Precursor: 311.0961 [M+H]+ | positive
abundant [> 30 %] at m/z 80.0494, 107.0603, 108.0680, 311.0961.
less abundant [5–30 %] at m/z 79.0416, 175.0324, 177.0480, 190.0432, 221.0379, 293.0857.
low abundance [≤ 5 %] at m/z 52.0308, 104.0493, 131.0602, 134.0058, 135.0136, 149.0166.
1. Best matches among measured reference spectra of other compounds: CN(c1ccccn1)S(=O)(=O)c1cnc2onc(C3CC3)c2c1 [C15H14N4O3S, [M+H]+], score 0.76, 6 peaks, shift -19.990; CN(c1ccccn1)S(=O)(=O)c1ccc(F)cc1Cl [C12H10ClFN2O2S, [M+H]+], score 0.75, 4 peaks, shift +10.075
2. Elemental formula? C16H14N4OS
3. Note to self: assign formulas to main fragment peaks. 108.0680 C6H8N2+; 107.0603 C6H7N2+; 80.0494 C5H6N+
4. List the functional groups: amide; aniline nitrogen; benzene ring; pyridine; thiazole
5. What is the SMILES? O=C(NCc1ccncc1)c1csc(Nc2ccccc2)n1
6. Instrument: Orbitrap ID-X, MSn scans merged into one pseudo-MS2
7. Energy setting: merged NCE 20/40/45/60
